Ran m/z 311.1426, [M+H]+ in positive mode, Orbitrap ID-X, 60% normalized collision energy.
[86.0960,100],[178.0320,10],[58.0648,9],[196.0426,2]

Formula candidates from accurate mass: C15H22N2O3S (+0.7 ppm), C23H18O (-1.4 ppm), C18H18F4 (+2.8 ppm), C12H23FN2O4S (-3.0 ppm); 18 CHNOPSFCl formulas within 5 ppm. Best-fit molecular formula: C15H22N2O3S. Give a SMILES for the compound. CCN(CC)CC(=O)Nc1sc2c(c1C(=O)OC)CCC2.
